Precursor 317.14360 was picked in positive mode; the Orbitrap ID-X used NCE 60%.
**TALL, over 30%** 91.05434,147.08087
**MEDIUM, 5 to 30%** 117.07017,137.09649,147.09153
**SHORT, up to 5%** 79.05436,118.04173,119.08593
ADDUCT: [M+H]+
FORMULA: C16H20N4OS
SMILES: CCCc1ccc(C(=O)N2CCN(c3cnsn3)CC2)cc1
